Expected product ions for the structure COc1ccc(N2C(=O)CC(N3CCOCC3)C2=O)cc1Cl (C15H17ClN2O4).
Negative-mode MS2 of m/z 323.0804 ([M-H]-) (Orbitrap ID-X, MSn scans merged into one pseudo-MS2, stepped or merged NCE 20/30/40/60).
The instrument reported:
<peaks>
193.0051, 100 (C10H6ClO2-)
323.0796, 81 (C15H16ClN2O4-)
308.0565, 40 (C14H13ClN2O4-)
167.9854, 34 (C7H3ClNO2-)
237.0186, 24
111.0245, 20
221.9961, 15 (C10H5ClNO3-)
140.9985, 15
151.9909, 14 (C7H3ClNO-)
236.0105, 13 (C11H7ClNO3-)
140.0710, 11 (C7H10NO2-)
185.0118, 7
</peaks>
